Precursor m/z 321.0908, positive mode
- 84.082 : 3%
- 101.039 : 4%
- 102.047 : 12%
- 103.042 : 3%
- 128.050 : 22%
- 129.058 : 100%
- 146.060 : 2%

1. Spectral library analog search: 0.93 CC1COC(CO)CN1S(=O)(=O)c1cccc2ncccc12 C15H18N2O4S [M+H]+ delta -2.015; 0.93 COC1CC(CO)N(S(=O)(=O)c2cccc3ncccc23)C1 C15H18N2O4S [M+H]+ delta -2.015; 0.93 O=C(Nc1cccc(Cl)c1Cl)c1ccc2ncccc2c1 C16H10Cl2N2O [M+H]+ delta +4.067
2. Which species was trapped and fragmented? [M+H]+
3. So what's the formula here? C15H16N2O4S
4. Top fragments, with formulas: 129.058 C9H7N+, 128.050 C9H6N+, 84.082 C5H10N+
5. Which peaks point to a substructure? 84.082 = tetrahydropyridinium (piperidine type)
6. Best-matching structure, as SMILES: O=C(O)C1CCCCN1S(=O)(=O)c1cccc2ccncc12
7. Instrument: Bruker timsTOF Pro 2
8. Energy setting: 60 eV
9. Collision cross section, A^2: 168.7
